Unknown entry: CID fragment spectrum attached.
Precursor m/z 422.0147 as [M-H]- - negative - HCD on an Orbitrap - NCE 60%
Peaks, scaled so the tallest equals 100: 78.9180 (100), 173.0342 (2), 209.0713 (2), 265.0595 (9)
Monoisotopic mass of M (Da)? 423.0219. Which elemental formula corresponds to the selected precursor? C20H13BrN3O3-. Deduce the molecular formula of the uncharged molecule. C20H14BrN3O3. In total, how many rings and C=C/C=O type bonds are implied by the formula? 15. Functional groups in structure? amide; phenol; benzene ring; pyridine; aryl bromide. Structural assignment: o1c(-c2cc(NC(=O)c3cncc(Br)c3)cc(C)c2O)nc2ccccc12.
